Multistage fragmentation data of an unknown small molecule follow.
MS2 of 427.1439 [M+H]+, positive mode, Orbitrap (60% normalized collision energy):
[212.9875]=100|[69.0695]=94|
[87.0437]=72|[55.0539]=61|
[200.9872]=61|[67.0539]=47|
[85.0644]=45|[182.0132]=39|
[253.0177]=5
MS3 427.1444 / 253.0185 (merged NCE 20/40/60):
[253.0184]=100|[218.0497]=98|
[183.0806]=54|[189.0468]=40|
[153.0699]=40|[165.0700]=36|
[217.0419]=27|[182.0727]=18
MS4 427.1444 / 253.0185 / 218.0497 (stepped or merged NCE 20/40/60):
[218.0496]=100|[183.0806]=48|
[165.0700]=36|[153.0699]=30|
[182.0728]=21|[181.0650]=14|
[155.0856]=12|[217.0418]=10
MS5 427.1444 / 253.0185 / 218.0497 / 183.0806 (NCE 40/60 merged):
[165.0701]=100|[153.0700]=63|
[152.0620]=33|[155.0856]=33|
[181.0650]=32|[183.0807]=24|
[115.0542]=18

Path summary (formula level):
C22H29Cl2O4+, minus C9H18O3 gives C13H11Cl2O+, minus Cl gives C13H11ClO+, minus Cl gives C13H11O+
Which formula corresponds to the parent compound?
C22H28Cl2O4
Identity:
DCPIB
SMILES:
CCCCC1(C2CCCC2)Cc2cc(OCCCC(=O)O)c(Cl)c(Cl)c2C1=O
